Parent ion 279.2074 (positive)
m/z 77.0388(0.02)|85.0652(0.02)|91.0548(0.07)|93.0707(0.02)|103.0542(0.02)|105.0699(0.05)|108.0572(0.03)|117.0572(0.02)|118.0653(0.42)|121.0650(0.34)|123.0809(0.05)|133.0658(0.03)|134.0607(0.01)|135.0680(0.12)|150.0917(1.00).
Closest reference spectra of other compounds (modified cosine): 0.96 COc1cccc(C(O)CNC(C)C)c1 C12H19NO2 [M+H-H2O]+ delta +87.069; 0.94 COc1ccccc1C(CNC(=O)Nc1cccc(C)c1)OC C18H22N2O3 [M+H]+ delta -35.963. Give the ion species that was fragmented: [M+H]+. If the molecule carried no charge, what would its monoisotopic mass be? 278.1994. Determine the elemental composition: C16H26N2O2. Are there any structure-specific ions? 91.0548 = benzyl/tropylium. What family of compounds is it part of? Benzenoids / Phenol ethers. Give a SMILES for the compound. CCCCC(=O)NCC(c1ccccc1OC)N(C)C. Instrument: Bruker timsTOF Pro 2. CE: 40 eV. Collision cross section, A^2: 169.6.
